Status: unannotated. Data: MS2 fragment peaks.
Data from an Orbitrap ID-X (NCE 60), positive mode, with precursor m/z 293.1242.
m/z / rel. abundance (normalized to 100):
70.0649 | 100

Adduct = [M+H]+
Neutral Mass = 292.1172
Precursor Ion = C13H17N4O4+
Fragments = 70.0649 C4H8N+
Diagnostic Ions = 70.0649 = pyrrolinium (proline/pyrrolidine immonium)
Formula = C13H16N4O4
Rdbe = 8
Groups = amide, primary amine, nitro, benzene ring, pyrrolidine
Smiles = NCC(=O)N1CCCC1C(=O)Nc1ccc([N+](=O)[O-])cc1
